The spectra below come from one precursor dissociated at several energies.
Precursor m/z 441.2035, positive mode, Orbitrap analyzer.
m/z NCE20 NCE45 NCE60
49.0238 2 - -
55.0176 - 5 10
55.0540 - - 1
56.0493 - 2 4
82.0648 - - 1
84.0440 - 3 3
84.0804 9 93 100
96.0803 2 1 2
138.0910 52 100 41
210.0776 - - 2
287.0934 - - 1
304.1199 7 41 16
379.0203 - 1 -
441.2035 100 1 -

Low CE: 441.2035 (C25H25N6O2+) most intense. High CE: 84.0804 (C5H10N+) most intense.
1. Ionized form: [M+H]+
2. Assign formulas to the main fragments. 304.1199 C17H14N5O+, 138.0910 C8H12NO+, 84.0804 C5H10N+
3. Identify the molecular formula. C25H24N6O2
4. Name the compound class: Benzenoids > Benzene and substituted derivatives > Diphenylethers
5. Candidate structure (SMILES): C=CC(=O)N1CCCC(n2nc(-c3ccc(Oc4ccccc4)cc3)c3c(N)ncnc32)C1
6. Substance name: Ibrutinib
